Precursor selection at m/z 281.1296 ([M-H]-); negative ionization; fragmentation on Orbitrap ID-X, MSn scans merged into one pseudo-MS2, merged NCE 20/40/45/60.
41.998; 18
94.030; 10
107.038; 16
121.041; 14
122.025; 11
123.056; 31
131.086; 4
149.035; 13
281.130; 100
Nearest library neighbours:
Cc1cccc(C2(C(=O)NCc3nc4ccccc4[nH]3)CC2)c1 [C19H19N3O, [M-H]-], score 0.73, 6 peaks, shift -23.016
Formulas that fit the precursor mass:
C17H18N2O2 (+0.2 ppm), C9H20ClFN6O (-0.8 ppm), C10H18N8S (-2.3 ppm), C14H19FN2O3 (-3.9 ppm); 12 CHNOPSFCl formulas within 5 ppm
Empirical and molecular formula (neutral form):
C17H18N2O2
Functional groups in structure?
amide; benzene ring; pyridine
Tentative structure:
CC1(c2ccccc2)CC1C(=O)NCc1cncc(O)c1
